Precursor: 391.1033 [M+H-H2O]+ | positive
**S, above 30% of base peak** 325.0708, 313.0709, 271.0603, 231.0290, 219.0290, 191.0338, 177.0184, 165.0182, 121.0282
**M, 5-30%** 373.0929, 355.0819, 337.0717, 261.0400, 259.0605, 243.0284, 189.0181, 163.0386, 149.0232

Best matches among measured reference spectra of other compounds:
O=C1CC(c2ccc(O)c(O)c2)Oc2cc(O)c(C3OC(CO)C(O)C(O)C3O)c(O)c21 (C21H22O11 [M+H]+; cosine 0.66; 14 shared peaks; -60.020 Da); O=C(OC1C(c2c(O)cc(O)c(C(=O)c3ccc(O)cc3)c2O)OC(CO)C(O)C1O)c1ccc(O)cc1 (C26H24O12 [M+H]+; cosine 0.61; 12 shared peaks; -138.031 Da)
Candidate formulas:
C19H20O10 (+2.3 ppm), C11H21ClF3N6O3P (+3.1 ppm), C13H27ClFN2O5PS (+3.7 ppm); 103 CHNOPSFCl formulas within 5 ppm
Provide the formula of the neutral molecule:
C19H20O10
Can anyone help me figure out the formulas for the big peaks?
313.0709 C17H13O6+; 219.0290 C11H7O5+; 121.0282 C7H5O2+
What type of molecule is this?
Carbohydrates and carbohydrate conjugates
Metabolite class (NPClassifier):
Polyketides > Phloroglucinols
Which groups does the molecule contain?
ketone, phenol, alcohol, benzene ring
Name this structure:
Iriflophenone 3-C-glucoside
Proposed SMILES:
O=C(c1ccc(O)cc1)c1c(O)cc(O)c(C2OC(CO)C(O)C(O)C2O)c1O
Anyone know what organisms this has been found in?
Aquilaria sinensis
MS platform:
Orbitrap ID-X
Which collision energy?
NCE 20/30/60 merged
